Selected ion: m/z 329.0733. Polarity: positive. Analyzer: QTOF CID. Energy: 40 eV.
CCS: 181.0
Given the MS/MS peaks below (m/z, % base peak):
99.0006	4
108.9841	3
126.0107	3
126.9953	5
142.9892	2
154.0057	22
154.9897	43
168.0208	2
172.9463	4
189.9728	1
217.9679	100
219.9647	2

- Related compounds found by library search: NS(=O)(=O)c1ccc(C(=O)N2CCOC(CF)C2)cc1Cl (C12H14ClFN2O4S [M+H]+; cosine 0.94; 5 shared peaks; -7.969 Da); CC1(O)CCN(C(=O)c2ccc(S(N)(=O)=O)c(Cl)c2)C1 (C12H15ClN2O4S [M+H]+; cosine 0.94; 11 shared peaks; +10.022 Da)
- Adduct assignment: [M+H]+
- Suggest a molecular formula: C14H17ClN2O3S
- Which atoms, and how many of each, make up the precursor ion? C14H18ClN2O3S+
- Fragment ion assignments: 217.9679 C7H5ClNO3S+, 172.9463 C6H2ClO2S+, 154.0057 C7H5ClNO+
- Which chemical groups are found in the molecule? amide, sulfonamide, benzene ring, pyrrolidine, aryl chloride
- Putative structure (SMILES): C1CC1C1CCN(C(=O)c2ccc(S(N)(=O)=O)c(Cl)c2)C1
